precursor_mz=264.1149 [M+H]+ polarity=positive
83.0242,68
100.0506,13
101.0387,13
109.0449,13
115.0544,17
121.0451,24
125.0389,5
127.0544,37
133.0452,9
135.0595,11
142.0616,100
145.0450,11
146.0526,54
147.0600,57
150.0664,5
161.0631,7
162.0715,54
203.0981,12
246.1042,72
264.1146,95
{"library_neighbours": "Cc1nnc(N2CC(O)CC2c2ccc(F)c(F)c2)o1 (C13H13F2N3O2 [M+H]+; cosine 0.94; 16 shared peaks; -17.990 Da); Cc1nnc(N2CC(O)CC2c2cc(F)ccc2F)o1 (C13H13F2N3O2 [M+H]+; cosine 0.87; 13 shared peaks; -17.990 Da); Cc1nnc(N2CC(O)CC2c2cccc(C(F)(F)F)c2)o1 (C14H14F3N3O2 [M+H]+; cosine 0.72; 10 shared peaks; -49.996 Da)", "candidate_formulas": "C8H17F4N3S (-1.2 ppm), C5H16ClF2N7O (+1.3 ppm), C13H14FN3O2 (+2.4 ppm), C11H19FNO3P (-3.9 ppm), C8H14F5N3O (+7.3 ppm); 15 CHNOPSFCl formulas within 10 ppm", "formula": "C13H14FN3O2", "fragments": "246.1042 C13H13FN3O+, 147.0600 C10H8F+, 146.0526 C10H7F+, 142.0616 C5H8N3O2+, 83.0242 C3H3N2O+", "neutral_losses": "H2O (water) to 246.1042", "diagnostic_ions": "109.0449 = fluorobenzyl", "rdbe": "8", "smiles": "Cc1nnc(N2CC(O)CC2c2ccc(F)cc2)o1", "name": "5-(4-fluorophenyl)-1-(5-methyl-1,3,4-oxadiazol-2-yl)pyrrolidin-3-ol", "instrument": "Bruker timsTOF Pro 2", "collision_energy": "20/40/60 eV combined", "ccs": "156.0"}
